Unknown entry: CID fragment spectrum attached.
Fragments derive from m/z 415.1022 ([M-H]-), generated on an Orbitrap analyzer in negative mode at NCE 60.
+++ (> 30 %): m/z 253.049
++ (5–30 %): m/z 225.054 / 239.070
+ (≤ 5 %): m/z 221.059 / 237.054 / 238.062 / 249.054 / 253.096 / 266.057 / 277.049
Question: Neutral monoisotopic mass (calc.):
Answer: 416.1107
Question: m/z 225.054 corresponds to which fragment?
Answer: C14H9O3-
Question: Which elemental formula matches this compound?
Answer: C21H20O9
Question: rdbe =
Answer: 12
Question: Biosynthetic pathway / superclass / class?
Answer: Polyketides / Polycyclic aromatic polyketides
Question: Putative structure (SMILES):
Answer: OCC1OC(Oc2cccc3c2C(=O)c2c(O)cc(C)cc2C3=O)C(O)C(O)C1O
Question: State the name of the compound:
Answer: Chrysophanol-8-O-beta-D-glucopyranoside
Question: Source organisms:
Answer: Rumex nepalensis, Rheum webbianum, Rheum palmatum, Rheum australe, among others
